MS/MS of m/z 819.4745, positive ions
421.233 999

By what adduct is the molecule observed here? [2M+Na]+. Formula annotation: C21H30N6O2. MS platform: Bruker timsTOF Pro 2. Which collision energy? 20/40/60 eV combined. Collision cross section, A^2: 287.6.
